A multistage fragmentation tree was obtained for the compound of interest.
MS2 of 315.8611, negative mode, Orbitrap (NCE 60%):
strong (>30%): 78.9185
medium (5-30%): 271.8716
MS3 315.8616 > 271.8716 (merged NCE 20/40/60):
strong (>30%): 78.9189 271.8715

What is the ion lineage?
C9H4Br2NO2- -(CO2)-> C8H4Br2N-
1. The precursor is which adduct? [M-H]-
2. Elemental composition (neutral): C9H5Br2NO2
3. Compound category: Organoheterocyclic compounds / Indoles and derivatives
4. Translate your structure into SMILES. O=C(O)c1c[nH]c2cc(Br)c(Br)cc12
